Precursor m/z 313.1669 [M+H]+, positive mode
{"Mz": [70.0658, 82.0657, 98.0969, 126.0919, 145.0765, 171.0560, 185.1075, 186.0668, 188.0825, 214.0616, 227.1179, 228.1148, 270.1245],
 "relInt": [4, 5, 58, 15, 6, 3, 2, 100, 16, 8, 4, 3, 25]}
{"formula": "C17H20N4O2", "smiles": "CC1NCCCC1C(=O)Nc1ccc(Oc2ncccn2)cc1", "instrument": "Bruker timsTOF Pro 2", "collision_energy": "40 eV", "ccs": "182.5"}
